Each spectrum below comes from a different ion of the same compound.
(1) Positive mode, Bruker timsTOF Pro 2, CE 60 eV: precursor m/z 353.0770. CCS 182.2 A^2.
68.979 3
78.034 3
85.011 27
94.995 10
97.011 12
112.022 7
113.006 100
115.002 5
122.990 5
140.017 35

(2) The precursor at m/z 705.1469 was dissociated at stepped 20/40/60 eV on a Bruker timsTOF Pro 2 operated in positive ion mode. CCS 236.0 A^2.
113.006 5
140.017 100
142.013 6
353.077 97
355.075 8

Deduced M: 352.0697 from 353.0770 as [M+H]+; 352.0698 from 705.1469 as [2M+H]+.
FORMULA	C16H14F2N2O3S
FRAGMENTS	from the [2M+H]+ precursor, 353.077 C16H15F2N2O3S+, 140.017 C6H6NOS+, 113.006 C5H5OS+
SMILES	c1cc(F)c2c(c1F)OC1CN(Cc3cc(C(N)=O)cs3)CC1O2
